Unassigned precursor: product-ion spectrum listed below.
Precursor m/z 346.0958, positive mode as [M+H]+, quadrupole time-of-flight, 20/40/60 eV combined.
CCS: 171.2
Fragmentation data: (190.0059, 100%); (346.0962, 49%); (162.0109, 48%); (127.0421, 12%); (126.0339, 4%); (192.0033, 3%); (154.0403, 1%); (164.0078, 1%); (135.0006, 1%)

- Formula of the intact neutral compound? C17H16ClN3O3
- Which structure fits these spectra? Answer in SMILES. O=C1COC2CCN(C(=O)c3cc(Cl)cc4cccnc34)CC2N1
